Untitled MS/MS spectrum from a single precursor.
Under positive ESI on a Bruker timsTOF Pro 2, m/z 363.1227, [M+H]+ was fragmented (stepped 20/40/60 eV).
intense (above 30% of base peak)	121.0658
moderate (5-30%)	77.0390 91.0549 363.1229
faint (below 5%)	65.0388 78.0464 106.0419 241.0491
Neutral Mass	362.1146
Precursor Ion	C17H20ClN4O3+
Diagnostic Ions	91.0549 = benzyl/tropylium; 77.0390 = phenyl
Formula	C17H19ClN4O3
Rdbe	10
Groups	amide; methoxy; aniline nitrogen; benzene ring; morpholine; pyrimidine; aryl chloride
Smiles	COc1cccc(CNC(=O)c2nc(N3CCOCC3)ncc2Cl)c1
